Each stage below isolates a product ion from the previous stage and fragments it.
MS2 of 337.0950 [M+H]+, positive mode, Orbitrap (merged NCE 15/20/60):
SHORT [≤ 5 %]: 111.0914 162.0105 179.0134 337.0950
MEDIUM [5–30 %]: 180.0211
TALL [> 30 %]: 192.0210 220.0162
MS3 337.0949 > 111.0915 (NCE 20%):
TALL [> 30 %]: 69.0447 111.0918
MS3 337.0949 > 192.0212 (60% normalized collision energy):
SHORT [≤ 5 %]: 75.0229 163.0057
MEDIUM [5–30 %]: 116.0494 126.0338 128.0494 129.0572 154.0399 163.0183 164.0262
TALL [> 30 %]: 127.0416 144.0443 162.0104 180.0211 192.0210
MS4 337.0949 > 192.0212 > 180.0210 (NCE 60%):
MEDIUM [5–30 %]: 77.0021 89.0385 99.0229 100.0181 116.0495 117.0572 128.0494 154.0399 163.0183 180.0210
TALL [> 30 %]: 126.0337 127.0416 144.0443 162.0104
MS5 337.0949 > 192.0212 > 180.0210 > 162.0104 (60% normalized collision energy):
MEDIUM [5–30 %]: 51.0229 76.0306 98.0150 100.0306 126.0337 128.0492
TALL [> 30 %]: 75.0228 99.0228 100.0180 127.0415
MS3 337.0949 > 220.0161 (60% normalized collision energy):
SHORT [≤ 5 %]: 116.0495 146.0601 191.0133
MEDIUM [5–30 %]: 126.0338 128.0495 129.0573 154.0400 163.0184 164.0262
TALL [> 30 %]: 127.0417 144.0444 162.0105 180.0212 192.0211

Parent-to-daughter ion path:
C16H18ClN2O4+ -(C6H11NO3)-> C10H7ClNO+ -(C)-> C9H7ClNO+ -(H2O)-> C9H5ClN+
C16H18ClN2O4+ -(C5H11NO2)-> C11H7ClNO2+
Write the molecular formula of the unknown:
C16H17ClN2O4
Elucidated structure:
Clc1ccc(OCC(=O)NCCCCC(=O)O)c2ncccc12
